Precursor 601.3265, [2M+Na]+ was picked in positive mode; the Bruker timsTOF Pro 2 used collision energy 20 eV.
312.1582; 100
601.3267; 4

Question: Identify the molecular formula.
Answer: C17H23NO3
Question: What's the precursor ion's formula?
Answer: C34H46N2NaO6+
Question: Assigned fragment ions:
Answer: 312.1582 C17H23NNaO3+
Question: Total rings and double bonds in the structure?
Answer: 7
